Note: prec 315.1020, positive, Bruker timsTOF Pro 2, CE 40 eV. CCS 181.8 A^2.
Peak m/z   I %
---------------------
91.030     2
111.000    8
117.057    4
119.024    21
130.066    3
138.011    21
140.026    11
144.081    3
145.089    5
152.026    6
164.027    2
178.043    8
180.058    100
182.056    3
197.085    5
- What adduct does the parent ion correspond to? [M+H-H2O]+
- So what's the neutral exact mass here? 332.1040
- What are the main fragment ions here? 180.058 C10H11ClN+; 178.043 C10H9ClN+; 140.026 C7H7ClN+; 138.011 C7H5ClN+; 111.000 C6H4Cl+
- Elemental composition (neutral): C16H17ClN4O2
- What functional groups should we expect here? carboxylic acid, tertiary amine, aniline nitrogen, benzene ring, piperazine, pyrimidine, aryl chloride
- What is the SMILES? O=C(O)c1ccc(Cl)c(CN2CCN(c3ncccn3)CC2)c1
